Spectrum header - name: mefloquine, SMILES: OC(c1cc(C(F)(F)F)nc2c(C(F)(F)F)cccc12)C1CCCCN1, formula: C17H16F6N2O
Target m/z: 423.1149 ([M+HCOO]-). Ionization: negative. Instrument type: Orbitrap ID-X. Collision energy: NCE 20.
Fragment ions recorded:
large, 30-100%: [44.998]
medium, 5-30%: [377.108,294.035]
